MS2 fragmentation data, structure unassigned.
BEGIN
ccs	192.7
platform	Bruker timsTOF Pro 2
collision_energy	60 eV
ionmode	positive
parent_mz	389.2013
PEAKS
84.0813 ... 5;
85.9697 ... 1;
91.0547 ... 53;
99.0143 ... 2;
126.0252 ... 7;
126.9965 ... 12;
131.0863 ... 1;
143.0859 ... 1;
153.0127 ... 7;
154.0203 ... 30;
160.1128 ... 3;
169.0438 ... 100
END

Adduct [M+H]+ -> M = 389.2013 - 1.0073 = 388.1940 Da
10 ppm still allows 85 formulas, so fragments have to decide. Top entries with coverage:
C17H29FN4O3S -1.1 ppm, 100%
C20H28N4O2S +1.9 ppm, 100%
C18H33N2O3PS -2.4 ppm, 100%
Coverage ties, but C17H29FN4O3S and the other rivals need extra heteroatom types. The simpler C20H28N4O2S is right (+1.9 ppm; RDBE 9).
Peak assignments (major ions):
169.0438 C7H9N2OS+, loss of C13H20N2O
154.0203 C6H6N2OS+, loss of C14H23N2O
153.0127 C6H5N2OS+, loss of C14H24N2O
126.9965 C4H3N2OS+, loss of C16H26N2O
91.0547 C7H7+, loss of C13H22N4O2S; benzyl/tropylium
Likely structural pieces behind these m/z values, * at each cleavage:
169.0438 *C(=O)Nc1ncc(C(C)C)s1
126.9965 *C(=O)Nc1ncc(*)s1
91.0547 *Cc1ccccc1
With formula C20H28N4O2S, the structure that explains the spectrum is c1cccc(CN2CCC(O)(CN(C)C(=O)Nc3ncc(C(C)C)s3)C2)c1.
